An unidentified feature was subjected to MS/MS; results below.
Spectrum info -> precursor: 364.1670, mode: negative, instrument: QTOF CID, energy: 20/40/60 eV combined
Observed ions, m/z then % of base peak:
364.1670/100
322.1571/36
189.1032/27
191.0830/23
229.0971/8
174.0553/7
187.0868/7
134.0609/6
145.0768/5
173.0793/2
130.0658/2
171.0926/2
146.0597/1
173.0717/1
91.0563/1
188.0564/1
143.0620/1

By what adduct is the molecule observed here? [M-H]-
Neutral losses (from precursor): C2H2O (ketene) to 322.1571
Best-fit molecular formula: C21H23N3O3
Give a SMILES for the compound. CC(=O)Nc1cccc2c1CCN(C(=O)CNC(=O)c1ccccc1C)C2
